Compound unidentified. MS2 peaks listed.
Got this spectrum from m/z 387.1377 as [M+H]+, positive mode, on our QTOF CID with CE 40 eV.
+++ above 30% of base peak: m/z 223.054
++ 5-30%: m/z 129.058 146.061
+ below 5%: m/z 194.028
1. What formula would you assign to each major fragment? 194.028 C9H8NO2S+; 146.061 C9H8NO+; 129.058 C9H7N+
2. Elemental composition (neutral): C20H22N2O4S
3. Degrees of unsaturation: 11
4. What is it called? N-[1-(4-ethoxyphenyl)-2-hydroxyethyl]-N-methylisoquinoline-5-sulfonamide
5. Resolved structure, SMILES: CCOc1ccc(C(CO)N(C)S(=O)(=O)c2cccc3cnccc23)cc1
